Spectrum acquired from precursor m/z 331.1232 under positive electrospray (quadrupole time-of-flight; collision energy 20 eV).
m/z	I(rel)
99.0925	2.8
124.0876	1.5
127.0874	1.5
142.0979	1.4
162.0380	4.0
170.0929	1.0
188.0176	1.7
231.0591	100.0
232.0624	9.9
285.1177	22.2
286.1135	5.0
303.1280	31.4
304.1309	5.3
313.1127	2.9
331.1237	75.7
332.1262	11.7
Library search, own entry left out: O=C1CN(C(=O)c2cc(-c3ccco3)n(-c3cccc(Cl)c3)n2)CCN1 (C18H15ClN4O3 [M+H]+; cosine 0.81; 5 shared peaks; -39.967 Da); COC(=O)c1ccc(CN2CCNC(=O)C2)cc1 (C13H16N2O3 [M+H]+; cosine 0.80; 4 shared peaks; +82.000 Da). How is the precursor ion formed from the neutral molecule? [M+H]+. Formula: C16H18N4O2S. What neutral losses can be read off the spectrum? CO (carbon monoxide) to 303.1280. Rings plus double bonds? 10. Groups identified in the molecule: amide, lactam, tertiary amine, benzene ring, piperazine, thiazole. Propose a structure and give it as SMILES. O=C1CN(CCNC(=O)c2nc(-c3ccccc3)cs2)CCN1.
